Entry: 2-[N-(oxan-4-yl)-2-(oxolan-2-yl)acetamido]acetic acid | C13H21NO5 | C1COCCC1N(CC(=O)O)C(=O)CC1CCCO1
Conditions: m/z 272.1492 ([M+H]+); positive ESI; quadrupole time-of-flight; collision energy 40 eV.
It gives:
| m/z | rel. int. |
|---|---|
| 71.0506 | 80 |
| 76.0404 | 11 |
| 85.0660 | 25 |
| 88.0404 | 100 |
| 95.0505 | 5 |
| 113.0608 | 6 |
| 114.0928 | 6 |
| 160.0979 | 61 |
Collision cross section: 161.6
